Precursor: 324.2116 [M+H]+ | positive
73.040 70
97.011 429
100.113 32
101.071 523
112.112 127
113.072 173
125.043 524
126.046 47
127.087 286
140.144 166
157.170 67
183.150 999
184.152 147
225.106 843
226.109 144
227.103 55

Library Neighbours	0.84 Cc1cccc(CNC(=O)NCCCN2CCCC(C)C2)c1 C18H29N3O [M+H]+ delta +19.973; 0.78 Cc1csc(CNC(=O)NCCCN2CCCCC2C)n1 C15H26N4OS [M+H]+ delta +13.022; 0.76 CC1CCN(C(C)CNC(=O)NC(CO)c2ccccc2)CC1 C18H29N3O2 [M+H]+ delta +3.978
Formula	C17H29N3OS
Smiles	C1CCCN(CCCNC(=O)NC(C)Cc2ccsc2)C1C
Instrument	Bruker timsTOF Pro 2
Collision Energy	40 eV
Ccs	175.4
